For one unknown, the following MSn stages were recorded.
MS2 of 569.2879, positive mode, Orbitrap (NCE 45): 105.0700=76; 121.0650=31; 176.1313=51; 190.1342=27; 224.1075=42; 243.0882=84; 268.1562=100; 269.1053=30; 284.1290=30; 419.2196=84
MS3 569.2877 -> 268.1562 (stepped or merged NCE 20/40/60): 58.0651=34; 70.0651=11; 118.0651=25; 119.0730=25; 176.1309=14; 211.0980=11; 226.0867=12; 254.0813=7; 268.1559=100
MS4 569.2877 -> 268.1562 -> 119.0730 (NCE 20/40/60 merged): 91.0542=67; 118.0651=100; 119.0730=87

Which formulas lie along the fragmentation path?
C32H37N6O4+ -(C17H19NO4)-> C15H18N5+ -(C7H9N4)-> C8H9N+
ADDUCT	[M+H]+
FORMULA	C32H36N6O4
SMILES	COc1ccc(N(C(=O)Oc2c(C)cccc2C)c2ccnc(Nc3ccc(N4CCN(C)CC4)cc3)n2)c(OC)c1
NAME	WH-4-023
